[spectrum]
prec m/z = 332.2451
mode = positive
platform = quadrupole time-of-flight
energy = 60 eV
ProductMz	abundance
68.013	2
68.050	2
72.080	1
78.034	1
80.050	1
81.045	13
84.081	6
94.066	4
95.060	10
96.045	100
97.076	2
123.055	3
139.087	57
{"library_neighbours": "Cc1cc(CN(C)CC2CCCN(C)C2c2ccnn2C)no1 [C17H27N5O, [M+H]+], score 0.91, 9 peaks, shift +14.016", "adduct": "[M+H]+", "formula": "C18H29N5O", "fragments": "139.087 C7H11N2O+; 96.045 C5H6NO+; 81.045 C4H5N2+", "diagnostic_ions": "84.081 = tetrahydropyridinium (piperidine type)", "smiles": "CCN1CCCC(CN(C)Cc2cc(C)on2)C1c1cnn(C)c1"}
